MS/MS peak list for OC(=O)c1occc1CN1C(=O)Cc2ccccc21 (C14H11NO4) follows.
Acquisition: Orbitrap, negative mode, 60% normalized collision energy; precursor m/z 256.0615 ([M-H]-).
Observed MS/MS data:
{41.0029:2 (C2HO-); 116.0502:7 (C8H6N-); 131.0373:46 (C8H5NO-); 132.0452:100 (C8H6NO-); 140.0503:3 (C10H6N-); 142.0659:5 (C10H8N-); 144.0452:4 (C9H6NO-); 156.0815:15 (C11H10N-); 166.0657:3 (C12H8N-); 182.0606:2 (C12H8NO-); 184.0765:18 (C12H10NO-)}
